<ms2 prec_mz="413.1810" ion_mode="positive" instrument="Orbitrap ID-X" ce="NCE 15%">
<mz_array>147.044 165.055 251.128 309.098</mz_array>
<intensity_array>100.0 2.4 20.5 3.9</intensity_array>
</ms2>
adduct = [M+H]+
formula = C20H28O9
fragments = 251.128 C14H19O4+, 147.044 C9H7O2+
diagnostic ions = 147.044 = coumaroyl acylium
class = Fatty Acyls / Fatty acyl glycosides
np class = Shikimates and Phenylpropanoids / Phenylpropanoids (C6-C3) / Cinnamic acids and derivatives
groups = ester; phenol; alcohol; glycoside; benzene ring
smiles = CC(CC(C)OC1OC(CO)C(O)C(O)C1O)OC(=O)C=Cc1ccc(O)cc1
reported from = Vaccinium myrtillus
